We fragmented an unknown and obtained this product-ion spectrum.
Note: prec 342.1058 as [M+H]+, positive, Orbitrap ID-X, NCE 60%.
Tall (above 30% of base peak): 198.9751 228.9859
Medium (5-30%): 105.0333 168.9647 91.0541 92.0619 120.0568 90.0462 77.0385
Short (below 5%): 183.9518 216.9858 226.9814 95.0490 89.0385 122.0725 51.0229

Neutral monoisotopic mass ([M+H]+): 342.1058 - 1.0073 = 341.0985 Da
The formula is C16H24BrNO2 (-1.5 ppm, RDBE 5).
Identify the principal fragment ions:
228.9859 C9H10BrO2+, loss of C7H15N
198.9751 C8H8BrO+, loss of C8H17NO
168.9647 C7H6Br+, loss of C9H19NO2
120.0568 C8H8O+, loss of C8H17BrNO
105.0333 C7H5O+, loss of C9H20BrNO
92.0619 C7H8+, loss of C9H17BrNO2
91.0541 C7H7+, loss of C9H18BrNO2; benzyl/tropylium
90.0462 C7H6+, loss of C9H19BrNO2
77.0385 C6H5+, loss of C10H20BrNO2; phenyl
The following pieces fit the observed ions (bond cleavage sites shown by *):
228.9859 *Cc1cc(Br)c(OC)cc1OC
The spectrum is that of N-(5-bromo-2,4-dimethoxybenzyl)cycloheptanamine, C16H24BrNO2, SMILES COc1cc(OC)c(CNC2CCCCCC2)cc1Br.
